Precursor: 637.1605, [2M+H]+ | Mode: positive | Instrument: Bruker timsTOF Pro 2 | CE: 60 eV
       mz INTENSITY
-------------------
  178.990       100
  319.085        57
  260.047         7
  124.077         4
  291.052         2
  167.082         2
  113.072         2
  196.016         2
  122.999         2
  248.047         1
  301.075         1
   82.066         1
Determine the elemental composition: C16H15ClN2O3
MS2 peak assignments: 319.085 C16H16ClN2O3+; 260.047 C14H11ClNO2+; 178.990 C9H4ClO2+
Functional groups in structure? amide, lactam, benzene ring, pyrrolidine, furan, aryl chloride
Identify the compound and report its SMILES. O=C1CCC2(CCN(C(=O)c3oc4ccccc4c3Cl)C2)N1
